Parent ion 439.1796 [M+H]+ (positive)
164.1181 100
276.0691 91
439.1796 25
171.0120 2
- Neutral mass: 438.1726
- Candidate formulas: C22H28ClFN2O4 (+0.4 ppm), C23H26N4O3S (-0.5 ppm), C14H26F4N4O7 (-3.3 ppm), C12H28F2N6O7S (+3.4 ppm), C19H28F2O9 (+5.0 ppm); 101 CHNOPSFCl formulas within 5 ppm
- Proposed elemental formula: C23H26N4O3S
- Which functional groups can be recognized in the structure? methoxy; tertiary amine; aniline nitrogen; sulfonamide; benzene ring; pyridine; piperazine
- Enter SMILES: COc1ccc(S(=O)(=O)Nc2ccc(CN3CCN(c4ccccn4)CC3)cc2)cc1
- Instrument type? Orbitrap ID-X
- CE: NCE 15%
